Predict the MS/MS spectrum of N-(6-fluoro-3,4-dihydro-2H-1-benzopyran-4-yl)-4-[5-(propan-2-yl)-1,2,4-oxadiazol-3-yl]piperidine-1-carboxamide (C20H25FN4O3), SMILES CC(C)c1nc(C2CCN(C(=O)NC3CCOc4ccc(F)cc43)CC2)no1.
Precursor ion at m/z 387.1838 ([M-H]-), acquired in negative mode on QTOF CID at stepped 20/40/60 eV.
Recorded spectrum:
86.0611 → 11.6 "C4H8NO-"
111.0252 → 26.7 "C6H4FO-"
111.0564 → 25.6 "C5H7N2O-"
136.0210 → 2.4 "C7H3FNO-"
192.0471 → 3.6 "C10H7FNO2-"
194.1296 → 83.6 "C10H16N3O-"
359.1531 → 42.5 "C18H20FN4O3-"
387.1839 → 100.0 "C20H24FN4O3-"
